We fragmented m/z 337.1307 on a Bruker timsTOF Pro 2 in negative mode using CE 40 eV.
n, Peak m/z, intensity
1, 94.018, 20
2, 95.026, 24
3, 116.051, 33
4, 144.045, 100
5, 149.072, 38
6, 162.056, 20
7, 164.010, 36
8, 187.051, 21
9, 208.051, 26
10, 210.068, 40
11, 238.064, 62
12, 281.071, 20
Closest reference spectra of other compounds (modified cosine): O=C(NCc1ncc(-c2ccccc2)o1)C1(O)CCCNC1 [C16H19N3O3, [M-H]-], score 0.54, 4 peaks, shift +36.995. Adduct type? [M-H]-. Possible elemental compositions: C17H26Cl2F2 (0.0 ppm), C18H18N4O3 (+0.3 ppm), C13H19ClN8O (+2.8 ppm), C15H24F2O4S (+4.8 ppm), C14H24ClFN2O4 (-8.5 ppm); 55 CHNOPSFCl formulas within 10 ppm. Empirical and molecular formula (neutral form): C18H18N4O3. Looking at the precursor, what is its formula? C18H17N4O3-. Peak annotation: 238.064 C13H8N3O2-, 210.068 C12H8N3O-, 208.051 C12H6N3O-, 187.051 C10H7N2O2-, 149.072 C8H9N2O-, 144.045 C9H6NO-, 116.051 C8H6N-, 95.026 C4H3N2O-. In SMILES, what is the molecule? NC(=O)C1Cc2ccccc2N1C(=O)c1cnc(OCC2CC2)cn1. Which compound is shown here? (2S)-1-[5-(cyclopropylmethoxy)pyrazine-2-carbonyl]-2,3-dihydro-1H-indole-2-carboxamide.
